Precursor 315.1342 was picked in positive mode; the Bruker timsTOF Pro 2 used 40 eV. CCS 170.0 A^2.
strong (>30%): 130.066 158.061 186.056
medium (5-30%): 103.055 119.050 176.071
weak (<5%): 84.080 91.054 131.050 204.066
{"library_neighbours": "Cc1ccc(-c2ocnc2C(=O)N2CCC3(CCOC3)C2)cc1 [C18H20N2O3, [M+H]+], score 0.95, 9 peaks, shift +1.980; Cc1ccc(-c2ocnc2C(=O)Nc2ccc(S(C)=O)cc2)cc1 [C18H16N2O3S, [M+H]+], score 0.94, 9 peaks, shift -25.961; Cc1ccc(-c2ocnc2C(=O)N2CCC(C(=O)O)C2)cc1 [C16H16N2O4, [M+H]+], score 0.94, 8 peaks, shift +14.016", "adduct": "[M+H]+", "neutral_mass": "314.1267", "formula": "C17H18N2O4", "fragments": "186.056 C11H8NO2+, 158.061 C10H8NO+, 130.066 C9H8N+, 91.054 C7H7+", "smiles": "Cc1ccc(-c2ocnc2C(=O)N2CCC(C)(C(=O)O)C2)cc1", "name": "3-methyl-1-[5-(4-methylphenyl)-1,3-oxazole-4-carbonyl]pyrrolidine-3-carboxylic acid"}
